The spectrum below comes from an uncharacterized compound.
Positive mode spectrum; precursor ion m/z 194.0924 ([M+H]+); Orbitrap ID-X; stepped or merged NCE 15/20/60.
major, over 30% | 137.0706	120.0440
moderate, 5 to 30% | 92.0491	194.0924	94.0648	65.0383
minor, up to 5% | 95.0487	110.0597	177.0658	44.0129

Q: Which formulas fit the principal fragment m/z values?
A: 137.0706 C7H9N2O+, 120.0440 C7H6NO+, 92.0491 C6H6N+
Q: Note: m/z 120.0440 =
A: C7H6NO+
Q: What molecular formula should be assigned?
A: C9H11N3O2
Q: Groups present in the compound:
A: amide; primary amine; benzene ring
Q: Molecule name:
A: 4-(2-aminoacetamido)benzamide
Q: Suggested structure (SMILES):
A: NCC(=O)Nc1ccc(C(N)=O)cc1
